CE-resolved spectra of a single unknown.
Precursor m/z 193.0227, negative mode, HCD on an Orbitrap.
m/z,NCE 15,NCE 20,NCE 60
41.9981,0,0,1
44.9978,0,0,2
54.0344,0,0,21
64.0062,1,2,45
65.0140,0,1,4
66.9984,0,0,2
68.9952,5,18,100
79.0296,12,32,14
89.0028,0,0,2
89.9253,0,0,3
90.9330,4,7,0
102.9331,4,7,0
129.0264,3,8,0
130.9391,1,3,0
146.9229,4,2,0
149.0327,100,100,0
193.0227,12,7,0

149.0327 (C5H4F3N2-) dominates at low energy and 68.9952 (CF3-) at high energy.
Ionized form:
[M-H]-
Fragmentation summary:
149.0327 C5H4F3N2-, 79.0296 C4H3N2-, 68.9952 CF3-, 64.0062 C3N2-
MolecularFormula:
C6H5F3N2O2
Assigned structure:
Cn1nc(C(F)(F)F)cc1C(=O)O
